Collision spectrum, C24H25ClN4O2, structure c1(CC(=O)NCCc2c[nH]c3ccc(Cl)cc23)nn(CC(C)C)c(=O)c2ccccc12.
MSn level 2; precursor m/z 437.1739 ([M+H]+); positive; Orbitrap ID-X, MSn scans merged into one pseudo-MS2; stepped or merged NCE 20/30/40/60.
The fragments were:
- high (> 30 %): 143.0728 178.0418
- mid (5–30 %): 70.0650 115.0541 117.0572 142.0651 146.0599 187.0501 215.1180 243.1128 260.1392 437.1740
